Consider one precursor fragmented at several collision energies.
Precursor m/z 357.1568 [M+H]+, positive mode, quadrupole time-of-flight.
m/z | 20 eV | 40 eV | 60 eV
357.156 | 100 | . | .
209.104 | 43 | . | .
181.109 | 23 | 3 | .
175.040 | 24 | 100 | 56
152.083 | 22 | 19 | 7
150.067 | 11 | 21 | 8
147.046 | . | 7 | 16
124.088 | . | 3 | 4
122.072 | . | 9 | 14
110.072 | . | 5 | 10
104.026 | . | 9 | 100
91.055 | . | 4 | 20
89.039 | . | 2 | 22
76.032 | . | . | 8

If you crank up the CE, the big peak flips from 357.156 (C18H21N4O4+) to 104.026 (C5H2N3+).
Key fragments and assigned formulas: 209.104 C9H13N4O2+; 181.109 C8H13N4O+; 175.040 C10H7O3+; 152.083 C7H10N3O+; 150.067 C7H8N3O+; 147.046 C9H7O2+; 122.072 C6H8N3+; 110.072 C5H8N3+. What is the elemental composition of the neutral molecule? C18H20N4O4. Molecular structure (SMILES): n1cnc(C2CCOC2CN(C)C(=O)c2oc3ccccc3c2OC)[nH]1.
